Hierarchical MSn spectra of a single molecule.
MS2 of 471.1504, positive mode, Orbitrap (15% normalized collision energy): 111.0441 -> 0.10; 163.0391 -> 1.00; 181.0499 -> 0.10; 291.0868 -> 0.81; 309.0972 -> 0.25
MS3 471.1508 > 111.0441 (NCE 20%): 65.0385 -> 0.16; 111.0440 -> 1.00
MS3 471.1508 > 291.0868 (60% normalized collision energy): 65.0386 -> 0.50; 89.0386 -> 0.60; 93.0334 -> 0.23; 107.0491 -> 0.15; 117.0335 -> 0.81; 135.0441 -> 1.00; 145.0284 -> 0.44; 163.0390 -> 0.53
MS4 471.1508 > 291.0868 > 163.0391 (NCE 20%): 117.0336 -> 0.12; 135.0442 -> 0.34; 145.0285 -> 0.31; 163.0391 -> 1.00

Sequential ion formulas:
C21H27O12+ -(C15H20O10)-> C6H7O2+
C21H27O12+ -(C6H12O6)-> C15H15O6+ -(C6H8O3)-> C9H7O3+
ADDUCT: [M+H]+
FORMULA: C21H26O12
CLASS: Phenylpropanoids and polyketides > Cinnamic acids and derivatives > Hydroxycinnamic acids and derivatives
SMILES: O=C(C=Cc1ccc(O)c(O)c1)OC1C(O)C=CC(OC2OC(CO)C(O)C(O)C2O)C1O
